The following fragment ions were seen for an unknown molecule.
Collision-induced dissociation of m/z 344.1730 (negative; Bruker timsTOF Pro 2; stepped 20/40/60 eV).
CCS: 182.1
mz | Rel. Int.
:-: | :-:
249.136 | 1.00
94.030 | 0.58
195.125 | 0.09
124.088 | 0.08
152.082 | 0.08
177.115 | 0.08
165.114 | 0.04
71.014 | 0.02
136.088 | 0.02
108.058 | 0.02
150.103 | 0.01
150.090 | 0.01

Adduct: [M-H]-
Formula: C17H23N5O3
Smiles: CC(C)c1n[nH]c(C2CN(C(=O)CCn3ccccc3=O)CCO2)n1
